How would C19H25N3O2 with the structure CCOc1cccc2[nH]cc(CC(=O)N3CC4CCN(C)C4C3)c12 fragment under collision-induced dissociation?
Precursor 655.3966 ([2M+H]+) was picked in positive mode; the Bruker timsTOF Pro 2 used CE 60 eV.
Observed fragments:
Ion m/z = 99.091, 110.097, 127.124, 130.066, 146.061, 174.094, 202.086, 328.202
RA = 5, 20, 42, 9, 4, 14, 11, 100
assignment = C5H11N2+, C7H12N+, C7H15N2+, C9H8N+, C9H8NO+, C11H12NO+, C12H12NO2+, C19H26N3O2+
